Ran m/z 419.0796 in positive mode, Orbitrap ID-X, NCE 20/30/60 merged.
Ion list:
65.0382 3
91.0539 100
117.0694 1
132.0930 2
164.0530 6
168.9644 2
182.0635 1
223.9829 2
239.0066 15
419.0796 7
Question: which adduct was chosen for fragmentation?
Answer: [M+H]+
Question: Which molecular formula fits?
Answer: C20H23BrN2OS
Question: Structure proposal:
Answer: c1(C(=O)NC(=S)N(C)Cc2ccccc2)ccc(C(C)(C)C)c(Br)c1
